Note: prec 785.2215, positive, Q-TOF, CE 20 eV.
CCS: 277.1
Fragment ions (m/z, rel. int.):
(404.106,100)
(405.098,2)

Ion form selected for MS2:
[2M+Na]+
Elemental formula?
C17H20FN3O4S
Total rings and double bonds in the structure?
9
